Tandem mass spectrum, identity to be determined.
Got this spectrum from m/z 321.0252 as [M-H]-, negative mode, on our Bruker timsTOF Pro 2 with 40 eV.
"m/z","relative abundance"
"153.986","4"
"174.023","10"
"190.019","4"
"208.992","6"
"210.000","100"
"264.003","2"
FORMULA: C15H9ClF2N2O2
SMILES: O=c1[nH]c(COc2ccc(F)cc2)nc2cc(F)c(Cl)cc12
